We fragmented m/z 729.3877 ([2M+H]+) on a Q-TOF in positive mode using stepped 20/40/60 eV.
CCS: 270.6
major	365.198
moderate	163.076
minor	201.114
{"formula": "C21H24N4O2", "fragments": "365.198 C21H25N4O2+; 163.076 C10H11O2+", "smiles": "CCCOc1cccc(C(=O)N2CCC(c3nnc4ccccn34)CC2)c1"}
